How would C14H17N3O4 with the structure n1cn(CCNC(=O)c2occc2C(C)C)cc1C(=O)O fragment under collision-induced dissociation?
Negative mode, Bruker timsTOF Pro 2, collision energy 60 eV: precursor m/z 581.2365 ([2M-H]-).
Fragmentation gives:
strong (>30%): 111.0185
medium (5-30%): 219.1119 246.1258
